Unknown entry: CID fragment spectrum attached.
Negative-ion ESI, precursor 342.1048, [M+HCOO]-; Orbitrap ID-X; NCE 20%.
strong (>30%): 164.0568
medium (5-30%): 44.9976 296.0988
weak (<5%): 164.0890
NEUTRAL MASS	297.1073
PRECURSOR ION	C12H16N5O7-
FRAGMENTS	296.0988 C11H14N5O5-
NEUTRAL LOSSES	CH2O2 (formic acid from the adduct) to 296.0988
FORMULA	C11H15N5O5
RDBE	7
CLASS	Purine nucleosides
NP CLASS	Carbohydrates / Nucleosides / Purine nucleos(t)ides
GROUPS	alcohol, methoxy, imidazole, pyrimidine
SMILES	C1(O)C(CO)OC(n2cnc3c(N)nc(OC)nc32)C1O
NAME	Spongosine
